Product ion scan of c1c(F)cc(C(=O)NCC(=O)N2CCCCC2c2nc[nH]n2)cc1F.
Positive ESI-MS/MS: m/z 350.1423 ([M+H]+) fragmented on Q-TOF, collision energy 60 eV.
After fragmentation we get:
70.041 101
84.081 552
113.021 409
131.031 22
136.088 46
141.016 999
CCS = 180.8
